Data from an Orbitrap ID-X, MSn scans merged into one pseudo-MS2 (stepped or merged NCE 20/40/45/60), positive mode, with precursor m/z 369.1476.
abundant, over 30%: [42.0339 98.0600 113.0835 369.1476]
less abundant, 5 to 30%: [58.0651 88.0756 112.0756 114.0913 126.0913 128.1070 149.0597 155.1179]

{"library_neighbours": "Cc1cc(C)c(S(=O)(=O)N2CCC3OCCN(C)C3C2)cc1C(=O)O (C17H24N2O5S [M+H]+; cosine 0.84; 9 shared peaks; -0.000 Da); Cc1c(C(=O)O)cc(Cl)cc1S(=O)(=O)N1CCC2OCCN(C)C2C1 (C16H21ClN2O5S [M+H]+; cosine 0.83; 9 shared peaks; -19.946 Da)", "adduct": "[M+H]+", "candidate_formulas": "C17H24N2O5S (-0.7 ppm), C18H17FN6O2 (+1.7 ppm), C15H21ClF4N4 (+3.4 ppm), C13H18ClFN10 (+4.0 ppm); 49 CHNOPSFCl formulas within 5 ppm", "formula": "C17H24N2O5S", "rdbe": "7", "smiles": "Cc1cc(S(=O)(=O)N2CCC3OCCN(C)C3C2)cc(C(=O)O)c1C"}
